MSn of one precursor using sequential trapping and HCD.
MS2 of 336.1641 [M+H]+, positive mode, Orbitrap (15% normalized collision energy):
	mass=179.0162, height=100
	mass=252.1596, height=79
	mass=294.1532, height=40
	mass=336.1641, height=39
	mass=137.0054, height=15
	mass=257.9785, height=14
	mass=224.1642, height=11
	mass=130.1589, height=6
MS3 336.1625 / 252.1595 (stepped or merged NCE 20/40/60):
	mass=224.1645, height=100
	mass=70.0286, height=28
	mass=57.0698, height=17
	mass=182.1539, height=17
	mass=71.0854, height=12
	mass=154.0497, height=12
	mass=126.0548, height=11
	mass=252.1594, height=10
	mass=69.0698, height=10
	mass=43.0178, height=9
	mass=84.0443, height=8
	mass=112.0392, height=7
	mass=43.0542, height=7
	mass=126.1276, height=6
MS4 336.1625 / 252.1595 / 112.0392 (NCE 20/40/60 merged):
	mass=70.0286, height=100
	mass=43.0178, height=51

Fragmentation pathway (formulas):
C18H26NO3S+, minus C4H4S gives C14H22NO3+, minus C9H16O gives C5H6NO2+
1. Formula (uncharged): C18H25NO3S
2. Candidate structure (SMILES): CCCCC(CC)CN1C(=O)C(O)=C(C(C)=O)C1c1cccs1
